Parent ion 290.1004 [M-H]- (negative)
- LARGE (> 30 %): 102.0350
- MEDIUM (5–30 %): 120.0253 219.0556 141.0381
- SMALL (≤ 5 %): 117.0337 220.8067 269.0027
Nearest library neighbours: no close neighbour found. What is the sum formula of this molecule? C16H15F2NO2. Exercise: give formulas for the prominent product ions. 120.0253 C7H3FN-, 117.0337 C8H5O-, 102.0350 C7H4N-. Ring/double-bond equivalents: 9. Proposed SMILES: COC(C(=O)Nc1cccc(C(F)F)c1)c1ccccc1. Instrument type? Bruker timsTOF Pro 2. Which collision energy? 60 eV. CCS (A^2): 169.4.
